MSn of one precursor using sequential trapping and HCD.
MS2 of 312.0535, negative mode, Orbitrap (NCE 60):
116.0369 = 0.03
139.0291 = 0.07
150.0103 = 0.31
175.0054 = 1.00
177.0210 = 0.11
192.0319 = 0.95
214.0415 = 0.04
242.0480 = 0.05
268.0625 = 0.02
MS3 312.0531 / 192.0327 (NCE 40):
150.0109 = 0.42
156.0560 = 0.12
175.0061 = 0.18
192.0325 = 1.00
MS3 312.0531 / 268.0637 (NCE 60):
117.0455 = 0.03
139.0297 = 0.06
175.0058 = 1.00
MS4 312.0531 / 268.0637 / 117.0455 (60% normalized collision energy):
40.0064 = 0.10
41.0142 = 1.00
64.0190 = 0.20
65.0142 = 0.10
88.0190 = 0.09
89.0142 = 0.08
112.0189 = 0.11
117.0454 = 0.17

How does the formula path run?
C16H11ClN3O2-, minus C7H4O2 gives C9H7ClN3-
C16H11ClN3O2-, minus CO2 gives C15H11ClN3-
1. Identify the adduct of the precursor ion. [M-H]-
2. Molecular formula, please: C16H12ClN3O2
3. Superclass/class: Azoles / Pyrazoles
4. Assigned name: 4-[5-amino-4-(4-chlorophenyl)-1H-pyrazol-1-yl]benzoic acid
5. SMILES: Nc1c(-c2ccc(Cl)cc2)cnn1-c1ccc(C(=O)O)cc1
